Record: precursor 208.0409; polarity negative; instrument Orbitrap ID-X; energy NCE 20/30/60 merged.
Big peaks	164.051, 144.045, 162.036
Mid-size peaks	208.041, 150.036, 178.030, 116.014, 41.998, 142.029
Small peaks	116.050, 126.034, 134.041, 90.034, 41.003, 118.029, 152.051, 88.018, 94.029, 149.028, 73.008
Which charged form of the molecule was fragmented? [M-H]-
Give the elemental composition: C10H8FNO3
Formula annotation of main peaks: 178.030 C9H5FNO2-; 164.051 C9H7FNO-; 162.036 C9H5FNO-; 150.036 C8H5FNO-; 144.045 C9H6NO-
Structural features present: carboxylic acid, lactam, benzene ring, aryl fluoride
Inferred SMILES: O=C1CCc2cc(C(=O)O)c(F)cc2N1
